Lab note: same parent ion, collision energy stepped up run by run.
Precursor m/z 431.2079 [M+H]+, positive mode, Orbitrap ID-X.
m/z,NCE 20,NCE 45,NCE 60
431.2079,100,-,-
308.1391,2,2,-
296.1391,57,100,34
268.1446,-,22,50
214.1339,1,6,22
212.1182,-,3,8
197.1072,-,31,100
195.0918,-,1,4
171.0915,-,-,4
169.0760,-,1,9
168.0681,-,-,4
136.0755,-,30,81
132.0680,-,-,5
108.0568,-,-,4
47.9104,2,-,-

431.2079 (C25H27N4O3+) dominates at low energy and 197.1072 (C13H13N2+) at high energy.
Q: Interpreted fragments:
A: 296.1391 C17H18N3O2+, 268.1446 C16H18N3O+, 214.1339 C13H16N3+, 197.1072 C13H13N2+, 136.0755 C8H10NO+
Q: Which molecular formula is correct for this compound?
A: C25H26N4O3
Q: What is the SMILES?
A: COc1cccc(N2CC(C(=O)N3CCC(c4ccc5cccnc5n4)CC3)CC2=O)c1
